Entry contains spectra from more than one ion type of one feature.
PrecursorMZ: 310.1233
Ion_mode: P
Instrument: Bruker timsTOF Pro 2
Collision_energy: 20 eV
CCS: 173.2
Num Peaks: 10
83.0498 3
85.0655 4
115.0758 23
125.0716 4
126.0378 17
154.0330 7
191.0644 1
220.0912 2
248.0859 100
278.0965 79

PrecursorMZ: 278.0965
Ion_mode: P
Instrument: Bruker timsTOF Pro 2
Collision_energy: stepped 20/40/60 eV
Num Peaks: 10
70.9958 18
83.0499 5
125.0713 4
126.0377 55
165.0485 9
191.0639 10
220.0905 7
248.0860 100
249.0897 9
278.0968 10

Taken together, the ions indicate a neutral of 309.1160 from 310.1233 as [M+H]+; 309.1154 from 278.0965 as [M+H-CH3OH]+.
Deduce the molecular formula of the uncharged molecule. C14H19N3O3S
Product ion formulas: from the [M+H-CH3OH]+ precursor, 248.0860 C12H14N3OS+, 220.0905 C11H14N3S+, 126.0377 C6H8NS+, 125.0713 C6H9N2O+, 83.0499 C5H7O+
Translate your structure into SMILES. CCc1nc(Cc2nc(C3(OC)CCOCC3)no2)cs1
Name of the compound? 5-[(2-ethyl-1,3-thiazol-4-yl)methyl]-3-(4-methoxyoxan-4-yl)-1,2,4-oxadiazole
